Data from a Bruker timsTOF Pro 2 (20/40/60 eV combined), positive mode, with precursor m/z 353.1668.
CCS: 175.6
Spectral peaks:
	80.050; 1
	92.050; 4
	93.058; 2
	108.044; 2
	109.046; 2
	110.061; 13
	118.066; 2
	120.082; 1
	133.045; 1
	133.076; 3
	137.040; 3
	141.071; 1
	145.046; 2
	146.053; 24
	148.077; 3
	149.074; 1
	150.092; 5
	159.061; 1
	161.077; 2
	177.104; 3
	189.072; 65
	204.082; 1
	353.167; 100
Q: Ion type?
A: [M+H]+
Q: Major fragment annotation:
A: 189.072 C12H10FO+, 146.053 C10H7F+, 133.076 C8H9N2+, 92.050 C6H6N+
Q: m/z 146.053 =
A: C10H7F+
Q: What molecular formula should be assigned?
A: C21H21FN2O2
Q: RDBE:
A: 12
Q: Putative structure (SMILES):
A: Cc1cc(F)ccc1-c1ccc(CNC2CCOC2c2cccnc2)o1
